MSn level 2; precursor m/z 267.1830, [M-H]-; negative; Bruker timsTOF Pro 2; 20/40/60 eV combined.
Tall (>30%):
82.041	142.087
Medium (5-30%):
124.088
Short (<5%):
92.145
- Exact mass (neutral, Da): 268.1899
- What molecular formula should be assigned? C13H24N4O2
- Interpreted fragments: 142.087 C7H12NO2-, 124.088 C6H10N3-, 82.041 C3H4N3-
- Functional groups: alcohol; urea; pyrazole
- Can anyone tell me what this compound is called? 3-(1-hydroxy-4-methylpentan-2-yl)-1-[1-(propan-2-yl)-1H-pyrazol-5-yl]urea
- What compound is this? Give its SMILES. CC(C)CC(CO)NC(=O)Nc1ccnn1C(C)C
